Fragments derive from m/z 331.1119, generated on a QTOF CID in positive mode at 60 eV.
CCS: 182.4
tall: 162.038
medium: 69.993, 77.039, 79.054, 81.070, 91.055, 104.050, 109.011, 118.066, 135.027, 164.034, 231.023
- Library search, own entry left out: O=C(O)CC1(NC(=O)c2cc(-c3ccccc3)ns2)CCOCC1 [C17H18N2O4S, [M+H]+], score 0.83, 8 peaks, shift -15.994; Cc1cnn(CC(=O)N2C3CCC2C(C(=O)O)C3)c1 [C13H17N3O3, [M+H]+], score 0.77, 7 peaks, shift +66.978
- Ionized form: [M+H]+
- Which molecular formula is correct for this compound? C17H18N2O3S
- Identify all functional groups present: carboxylic acid, amide, benzene ring
- Name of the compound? rac-(1R,2S)-2-(3-phenyl-1,2-thiazole-5-amido)cyclohexane-1-carboxylic acid
- Can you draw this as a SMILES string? C1CCC(C(=O)O)C(NC(=O)c2cc(-c3ccccc3)ns2)C1
